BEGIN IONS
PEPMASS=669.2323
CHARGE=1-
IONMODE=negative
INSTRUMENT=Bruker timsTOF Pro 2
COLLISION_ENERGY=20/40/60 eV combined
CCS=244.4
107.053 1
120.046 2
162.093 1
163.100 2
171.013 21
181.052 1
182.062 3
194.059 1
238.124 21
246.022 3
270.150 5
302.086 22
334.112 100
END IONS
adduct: [2M-H]-
formula: C17H21NO4S
rdbe: 8
name: N-(3-hydroxyphenyl)-2-methoxy-N-(2-methylpropyl)benzene-1-sulfonamide
smiles: COc1ccccc1S(=O)(=O)N(CC(C)C)c1cccc(O)c1
